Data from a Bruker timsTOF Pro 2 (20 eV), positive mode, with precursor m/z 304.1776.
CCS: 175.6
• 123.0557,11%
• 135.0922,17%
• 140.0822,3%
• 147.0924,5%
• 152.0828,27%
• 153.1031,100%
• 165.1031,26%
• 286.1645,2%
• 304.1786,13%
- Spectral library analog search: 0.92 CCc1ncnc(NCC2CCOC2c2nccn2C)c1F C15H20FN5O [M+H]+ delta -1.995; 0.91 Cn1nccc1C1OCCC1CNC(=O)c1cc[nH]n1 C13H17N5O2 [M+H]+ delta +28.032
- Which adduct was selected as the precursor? [M+H]+
- Computed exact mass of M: 303.1695
- Possible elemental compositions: C15H21N5O2 (+2.6 ppm), C14H26ClN3O2 (-3.4 ppm), C15H29NOS2 (+4.2 ppm), C12H25ClF3N3 (+4.7 ppm); 14 CHNOPSFCl formulas within 10 ppm
- What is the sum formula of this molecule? C15H21N5O2
- What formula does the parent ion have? C15H22N5O2+
- Assign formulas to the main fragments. 165.1031 C9H13N2O+, 153.1031 C8H13N2O+, 152.0828 C7H10N3O+, 135.0922 C8H11N2+, 123.0557 C6H7N2O+
- Structure, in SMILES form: Cc1cc(C(=O)NCC2CCCOC2c2ccn[nH]2)n(C)n1
